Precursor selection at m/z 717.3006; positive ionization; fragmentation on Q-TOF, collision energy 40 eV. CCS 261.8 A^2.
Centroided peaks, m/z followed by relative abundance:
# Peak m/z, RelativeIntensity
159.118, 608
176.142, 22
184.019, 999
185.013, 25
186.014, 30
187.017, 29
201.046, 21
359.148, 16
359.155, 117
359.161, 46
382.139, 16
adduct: [2M+H]+
formula: C18H22N4O2S
fragments: 159.118 C12H15+
smiles: CC(NC(=O)CSc1nc(N)cc(=O)[nH]1)c1ccc2c(c1)CCCC2
